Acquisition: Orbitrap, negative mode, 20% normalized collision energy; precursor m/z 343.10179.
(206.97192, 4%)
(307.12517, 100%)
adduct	[M+Cl]-
formula	C19H17FN2O
groups	amide; benzene ring; pyridine; aryl fluoride
smiles	CCc1nc2ccccc2c(C(=O)Nc2ccc(F)cc2)c1C
